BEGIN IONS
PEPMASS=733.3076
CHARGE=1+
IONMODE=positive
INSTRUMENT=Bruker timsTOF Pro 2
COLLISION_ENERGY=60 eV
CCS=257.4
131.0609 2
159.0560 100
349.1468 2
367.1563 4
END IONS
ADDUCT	[2M+H]+
FORMULA	C20H19FN4O2
SMILES	c1c(C(=O)NC2CCN(Cc3ccc(F)cc3)C2=O)ccc2c1ncn2C
